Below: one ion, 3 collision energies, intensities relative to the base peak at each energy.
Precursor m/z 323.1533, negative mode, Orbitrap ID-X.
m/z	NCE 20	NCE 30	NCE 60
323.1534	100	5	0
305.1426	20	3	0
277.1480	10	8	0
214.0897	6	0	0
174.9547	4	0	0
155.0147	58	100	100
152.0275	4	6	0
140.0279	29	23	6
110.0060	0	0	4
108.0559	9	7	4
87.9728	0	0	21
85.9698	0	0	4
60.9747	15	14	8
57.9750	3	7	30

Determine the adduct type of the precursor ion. [M-H]-. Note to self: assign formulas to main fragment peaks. 305.1426 C15H21N4OS-; 140.0279 C5H6N3S-; 60.9747 CHOS-. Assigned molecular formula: C15H24N4O2S. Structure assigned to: 2-[(5-cyclopropyl-1H-1,2,4-triazol-3-yl)sulfinyl]-N-(2,3-dimethylcyclohexyl)acetamide. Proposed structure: CC1CCCC(NC(=O)C[S+]([O-])c2n[nH]c(C3CC3)n2)C1C.
